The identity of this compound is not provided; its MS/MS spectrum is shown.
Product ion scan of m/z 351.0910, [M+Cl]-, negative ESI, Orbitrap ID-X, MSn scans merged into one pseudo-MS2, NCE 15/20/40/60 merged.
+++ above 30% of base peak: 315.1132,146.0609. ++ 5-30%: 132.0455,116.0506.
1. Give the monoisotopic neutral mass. 316.1212
2. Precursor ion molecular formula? C20H16ClN2O2-
3. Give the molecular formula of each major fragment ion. 315.1132 C20H15N2O2-; 146.0609 C9H8NO-; 132.0455 C8H6NO-; 116.0506 C8H6N-
4. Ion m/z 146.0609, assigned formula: C9H8NO-
5. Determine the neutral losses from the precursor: ClH (hydrogen chloride) to 315.1132
6. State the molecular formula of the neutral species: C20H16N2O2
7. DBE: 14
8. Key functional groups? amide, benzene ring
9. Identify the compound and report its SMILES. Cc1ccc2onc(CC(=O)Nc3ccc4ccccc4c3)c2c1
10. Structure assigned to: 2-(5-methyl-1,2-benzisoxazol-3-yl)-N-(2-naphthyl)acetamide
